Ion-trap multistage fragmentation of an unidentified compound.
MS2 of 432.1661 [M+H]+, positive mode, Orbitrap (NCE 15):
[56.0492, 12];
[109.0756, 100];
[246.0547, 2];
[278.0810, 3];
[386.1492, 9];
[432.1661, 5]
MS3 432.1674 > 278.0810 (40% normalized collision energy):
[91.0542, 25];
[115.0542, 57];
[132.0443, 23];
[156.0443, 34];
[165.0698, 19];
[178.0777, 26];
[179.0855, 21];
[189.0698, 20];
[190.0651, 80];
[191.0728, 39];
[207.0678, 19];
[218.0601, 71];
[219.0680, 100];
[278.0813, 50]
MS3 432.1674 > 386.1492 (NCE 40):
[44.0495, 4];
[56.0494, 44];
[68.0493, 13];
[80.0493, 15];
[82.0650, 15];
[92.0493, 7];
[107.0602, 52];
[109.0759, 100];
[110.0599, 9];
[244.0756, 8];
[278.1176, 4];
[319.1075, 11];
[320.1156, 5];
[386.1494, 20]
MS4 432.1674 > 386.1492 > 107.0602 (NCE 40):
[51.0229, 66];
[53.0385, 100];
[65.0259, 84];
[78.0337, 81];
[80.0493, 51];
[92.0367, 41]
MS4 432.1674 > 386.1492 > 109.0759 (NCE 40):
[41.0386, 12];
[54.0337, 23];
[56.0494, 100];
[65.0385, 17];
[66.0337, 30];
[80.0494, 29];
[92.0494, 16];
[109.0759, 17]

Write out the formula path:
C23H22N5O4+ -(C6H10N4O)-> C17H12NO3+
C23H22N5O4+ -(H2N2O)-> C23H20N3O3+ -(C17H13NO3)-> C6H7N2+
Formula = C23H21N5O4
Smiles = COC(=O)c1cccc(C#Cc2cccc(NC(=O)N3CCn4nnc(CO)c4C3)c2)c1
